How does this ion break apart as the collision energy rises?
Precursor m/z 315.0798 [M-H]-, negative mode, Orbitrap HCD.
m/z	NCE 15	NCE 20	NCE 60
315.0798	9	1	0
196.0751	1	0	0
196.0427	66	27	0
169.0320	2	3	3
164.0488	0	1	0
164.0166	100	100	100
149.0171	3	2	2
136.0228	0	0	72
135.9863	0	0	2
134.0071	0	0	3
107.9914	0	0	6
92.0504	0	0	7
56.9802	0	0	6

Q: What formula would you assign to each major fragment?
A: 196.0427 C9H10NO2S-; 164.0166 C8H6NOS-; 136.0228 C7H6NS-
Q: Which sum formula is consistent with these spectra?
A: C16H16N2O3S
Q: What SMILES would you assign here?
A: COC(=O)c1c(NC(=O)Nc2ccccc2)sc2c1CCC2
